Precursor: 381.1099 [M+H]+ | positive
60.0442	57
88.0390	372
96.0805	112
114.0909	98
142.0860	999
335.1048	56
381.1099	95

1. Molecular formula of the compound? C15H19F3N2O4S
2. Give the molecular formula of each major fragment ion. 335.1048 C14H18F3N2O2S+, 142.0860 C7H12NO2+, 114.0909 C6H12NO+, 96.0805 C6H10N+, 88.0390 C3H6NO2+, 60.0442 C2H6NO+
3. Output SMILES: FC(F)(F)c1ccc(S(=O)(=O)NC2CCN(CC(=O)O)CC2)c(C)c1
4. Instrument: Orbitrap ID-X
5. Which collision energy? 30% (normalized)
